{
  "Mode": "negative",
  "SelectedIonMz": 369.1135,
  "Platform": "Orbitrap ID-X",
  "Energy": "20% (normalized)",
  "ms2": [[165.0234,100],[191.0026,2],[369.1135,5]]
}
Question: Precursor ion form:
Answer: [M-H]-
Question: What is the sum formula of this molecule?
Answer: C17H18N6O2S
Question: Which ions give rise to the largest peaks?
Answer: 165.0234 C6H5N4S-
Question: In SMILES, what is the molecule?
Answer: CN(C)C(=O)Cc1ccccc1NC(=O)Nc1cn[nH]c1-c1nccs1
